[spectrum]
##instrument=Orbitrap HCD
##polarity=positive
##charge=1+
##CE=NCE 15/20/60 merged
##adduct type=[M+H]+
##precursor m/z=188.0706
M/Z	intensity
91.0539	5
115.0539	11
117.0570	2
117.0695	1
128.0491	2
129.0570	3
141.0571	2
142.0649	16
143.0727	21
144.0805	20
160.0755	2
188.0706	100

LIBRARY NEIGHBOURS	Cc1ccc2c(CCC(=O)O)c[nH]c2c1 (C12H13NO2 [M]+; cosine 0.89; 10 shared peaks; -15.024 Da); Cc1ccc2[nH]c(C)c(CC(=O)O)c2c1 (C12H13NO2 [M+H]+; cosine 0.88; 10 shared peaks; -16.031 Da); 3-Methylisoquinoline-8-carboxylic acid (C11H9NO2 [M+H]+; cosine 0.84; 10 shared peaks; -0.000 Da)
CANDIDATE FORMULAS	C11H9NO2 (0.0 ppm), C6H10ClN5 (+4.5 ppm), C6H12F3NS (-5.0 ppm)
FORMULA	C11H9NO2
FRAGMENTS	144.0805 C10H10N+, 143.0727 C10H9N+, 142.0649 C10H8N+
SMILES	O=C(O)c1ccc(C)c2ncccc12
NAME	8-methylquinoline-5-carboxylic acid
